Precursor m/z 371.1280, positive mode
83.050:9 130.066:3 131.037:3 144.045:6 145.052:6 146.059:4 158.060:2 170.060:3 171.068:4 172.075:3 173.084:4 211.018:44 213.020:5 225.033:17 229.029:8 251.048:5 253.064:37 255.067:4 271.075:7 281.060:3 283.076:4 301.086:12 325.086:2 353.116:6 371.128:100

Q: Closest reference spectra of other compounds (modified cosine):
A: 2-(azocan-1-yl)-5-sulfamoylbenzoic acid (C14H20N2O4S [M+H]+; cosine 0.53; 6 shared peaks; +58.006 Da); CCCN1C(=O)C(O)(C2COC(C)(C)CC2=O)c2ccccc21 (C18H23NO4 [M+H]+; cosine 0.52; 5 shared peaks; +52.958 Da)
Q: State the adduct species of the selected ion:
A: [M+H]+
Q: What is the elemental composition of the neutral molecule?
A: C16H22N2O6S
Q: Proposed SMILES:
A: O1CCC2(C1)CN(c1ccc(S(N)(=O)=O)cc1C(=O)O)CC(CC)O2
Q: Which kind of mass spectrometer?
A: Bruker timsTOF Pro 2
Q: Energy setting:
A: 20/40/60 eV combined
Q: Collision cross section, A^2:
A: 188.8
